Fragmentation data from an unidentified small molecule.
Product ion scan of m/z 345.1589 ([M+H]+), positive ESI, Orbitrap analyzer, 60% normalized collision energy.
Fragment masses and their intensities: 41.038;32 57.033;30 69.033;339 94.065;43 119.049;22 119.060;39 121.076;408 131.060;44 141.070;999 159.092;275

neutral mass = 344.1525
precursor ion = C22H21N2O2+
fragments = 141.070 C11H9+; 121.076 C7H9N2+; 69.033 C4H5O+
formula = C22H20N2O2
rdbe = 14
groups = amide; lactam; benzene ring
smiles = CC1CN(C(=O)Cc2cccc3ccccc23)c2ccccc2NC1=O
name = 3-methyl-5-[2-(naphthalen-1-yl)acetyl]-2,3,4,5-tetrahydro-1H-1,5-benzodiazepin-2-one
